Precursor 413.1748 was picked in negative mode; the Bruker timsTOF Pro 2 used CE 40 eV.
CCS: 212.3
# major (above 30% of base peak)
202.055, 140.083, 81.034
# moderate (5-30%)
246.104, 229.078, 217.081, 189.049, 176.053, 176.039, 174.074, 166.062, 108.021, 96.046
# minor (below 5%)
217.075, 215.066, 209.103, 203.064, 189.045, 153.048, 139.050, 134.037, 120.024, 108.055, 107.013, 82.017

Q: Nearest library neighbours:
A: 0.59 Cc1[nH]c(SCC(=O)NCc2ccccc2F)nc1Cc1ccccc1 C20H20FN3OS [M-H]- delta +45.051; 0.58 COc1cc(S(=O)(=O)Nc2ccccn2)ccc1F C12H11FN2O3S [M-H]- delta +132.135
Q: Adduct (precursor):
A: [M-H]-
Q: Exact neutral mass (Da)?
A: 414.1816
Q: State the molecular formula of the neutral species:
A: C20H23FN6O3
Q: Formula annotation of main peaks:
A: 246.104 C13H13FN3O-; 140.083 C6H10N3O-; 108.021 C4H2N3O-; 96.046 C5H6NO-; 81.034 C5H5O-
Q: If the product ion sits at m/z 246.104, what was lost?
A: C7H9N3O2
Q: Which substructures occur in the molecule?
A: methoxy, urea, benzene ring, piperidine, pyrazole, aryl fluoride
Q: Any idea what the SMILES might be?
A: COCCn1cc(NC(=O)N2CCCC(c3nc(-c4cccc(F)c4)no3)C2)cn1
